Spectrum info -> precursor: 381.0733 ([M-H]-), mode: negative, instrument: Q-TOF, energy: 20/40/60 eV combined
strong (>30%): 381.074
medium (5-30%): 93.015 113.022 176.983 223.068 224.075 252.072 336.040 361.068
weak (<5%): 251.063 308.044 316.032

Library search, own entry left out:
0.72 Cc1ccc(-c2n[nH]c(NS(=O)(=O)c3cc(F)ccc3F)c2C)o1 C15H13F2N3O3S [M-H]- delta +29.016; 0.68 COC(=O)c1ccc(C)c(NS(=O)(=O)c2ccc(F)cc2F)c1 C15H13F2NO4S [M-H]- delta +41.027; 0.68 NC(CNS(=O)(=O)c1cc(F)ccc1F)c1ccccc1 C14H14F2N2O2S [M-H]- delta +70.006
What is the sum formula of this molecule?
C17H16F2N2O4S
Which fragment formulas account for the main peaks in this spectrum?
361.068 C17H14FN2O4S-; 336.040 C15H10F2N2O3S-; 308.044 C14H10F2N2O2S-; 176.983 C6H3F2O2S-; 113.022 C6H3F2-
Name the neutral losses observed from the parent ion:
FH (hydrogen fluoride) to 361.068
Top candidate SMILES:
COCN1C(=O)CCc2cc(NS(=O)(=O)c3ccc(F)cc3F)ccc21
